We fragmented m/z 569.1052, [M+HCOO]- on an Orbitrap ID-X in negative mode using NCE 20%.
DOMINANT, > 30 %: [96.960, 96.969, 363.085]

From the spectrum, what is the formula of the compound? C23H20ClF3N4O5. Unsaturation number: 14. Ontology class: Organoheterocyclic compounds > Imidazopyrimidines > Purines and purine derivatives. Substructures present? alcohol; benzene ring; imidazole; pyrimidine; trifluoromethyl; aryl chloride. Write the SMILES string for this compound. Cn1c(=O)n(CCCO)c(=O)c2c1nc(Oc1cccc(OC(F)(F)F)c1)n2Cc1ccc(Cl)cc1.
